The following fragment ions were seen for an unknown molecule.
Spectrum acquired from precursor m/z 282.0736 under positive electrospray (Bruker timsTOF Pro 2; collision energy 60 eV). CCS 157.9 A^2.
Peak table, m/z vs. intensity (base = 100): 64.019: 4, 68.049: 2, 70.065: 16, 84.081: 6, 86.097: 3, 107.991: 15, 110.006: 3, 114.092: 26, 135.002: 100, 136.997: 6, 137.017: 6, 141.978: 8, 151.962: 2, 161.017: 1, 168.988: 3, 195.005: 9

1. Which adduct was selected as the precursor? [M+H]+
2. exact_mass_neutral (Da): 281.0657
3. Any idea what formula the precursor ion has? C12H16N3OS2+
4. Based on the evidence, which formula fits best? C12H15N3OS2
5. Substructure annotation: tertiary amine, thioether, morpholine, thiophene, pyrimidine
6. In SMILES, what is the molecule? c1nc(SCCN2CCOCC2)c2sccc2n1
